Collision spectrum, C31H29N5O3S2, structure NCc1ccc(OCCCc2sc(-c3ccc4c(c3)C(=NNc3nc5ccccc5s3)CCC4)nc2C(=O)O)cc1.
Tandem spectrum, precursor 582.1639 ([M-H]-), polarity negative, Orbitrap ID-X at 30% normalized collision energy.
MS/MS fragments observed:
• 122.0610/11 (C7H8NO-)
• 148.0102/7 (C7H4N2S-)
• 149.0177/12 (C7H5N2S-)
• 317.0851/100
• 415.1035/7
• 538.1710/4 (C30H28N5OS2-)
